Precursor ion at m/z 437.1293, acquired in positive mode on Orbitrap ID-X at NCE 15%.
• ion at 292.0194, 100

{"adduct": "[M+H]+", "neutral_mass": "436.1224", "formula": "C21H25ClN2O4S", "fragments": "292.0194 C14H11ClNO2S+", "rdbe": "10", "class": "Fatty acids and conjugates", "name": "Tianeptine", "smiles": "CN1c2ccccc2C(NCCCCCCC(=O)O)c2ccc(Cl)cc2S1(=O)=O"}
